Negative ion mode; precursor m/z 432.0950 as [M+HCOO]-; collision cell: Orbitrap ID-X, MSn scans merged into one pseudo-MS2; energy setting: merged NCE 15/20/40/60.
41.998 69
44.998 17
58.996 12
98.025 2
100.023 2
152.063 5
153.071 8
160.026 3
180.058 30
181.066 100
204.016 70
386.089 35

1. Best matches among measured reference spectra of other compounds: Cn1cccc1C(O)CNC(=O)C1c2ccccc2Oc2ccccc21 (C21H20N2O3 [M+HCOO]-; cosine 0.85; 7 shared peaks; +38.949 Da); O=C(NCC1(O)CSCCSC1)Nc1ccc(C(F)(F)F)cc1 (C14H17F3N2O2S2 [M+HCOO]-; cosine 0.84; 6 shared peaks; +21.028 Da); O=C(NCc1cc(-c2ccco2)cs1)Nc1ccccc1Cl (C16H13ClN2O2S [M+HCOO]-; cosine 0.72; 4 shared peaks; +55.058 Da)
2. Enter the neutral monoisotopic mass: 387.0963
3. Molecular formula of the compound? C20H21NO3S2
4. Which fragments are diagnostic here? 41.998 = cyanate
5. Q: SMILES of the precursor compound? O=C(NCC1(O)CSCCSC1)C1c2ccccc2Oc2ccccc21
6. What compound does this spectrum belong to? N-[(6-hydroxy-1,4-dithiepan-6-yl)methyl]-9H-xanthene-9-carboxamide
